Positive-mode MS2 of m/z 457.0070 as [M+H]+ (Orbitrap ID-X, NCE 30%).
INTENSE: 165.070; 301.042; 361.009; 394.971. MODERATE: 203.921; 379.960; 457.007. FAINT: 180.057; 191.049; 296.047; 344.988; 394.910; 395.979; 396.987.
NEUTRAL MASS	456.0000
FORMULA	C17H15BrClFN4O3
GROUPS	amide; alcohol; aniline nitrogen; benzene ring; imidazole; aryl fluoride; aryl chloride
SMILES	Cn1cnc2c(F)c(Nc3ccc(Br)cc3Cl)c(C(=O)NOCCO)cc21
NAME	Selumetinib
